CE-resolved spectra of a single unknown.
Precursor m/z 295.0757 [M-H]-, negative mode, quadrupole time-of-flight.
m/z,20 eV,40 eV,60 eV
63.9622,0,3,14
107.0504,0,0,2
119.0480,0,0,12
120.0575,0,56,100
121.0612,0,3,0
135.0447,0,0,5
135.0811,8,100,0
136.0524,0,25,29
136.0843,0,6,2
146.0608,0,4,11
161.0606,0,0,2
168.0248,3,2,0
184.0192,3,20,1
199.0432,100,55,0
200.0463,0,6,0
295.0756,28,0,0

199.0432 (C9H11O3S-) rules the low-energy spectrum, and 120.0575 (C8H8O-) rules the high-energy one.
Determine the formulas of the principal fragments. 199.0432 C9H11O3S-, 184.0192 C8H8O3S-, 135.0811 C9H11O-, 120.0575 C8H8O-, 63.9622 O2S-. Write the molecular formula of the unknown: C13H16N2O4S. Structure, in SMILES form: COc1cc(C)c(S(=O)(=O)Nc2nocc2C)cc1C.
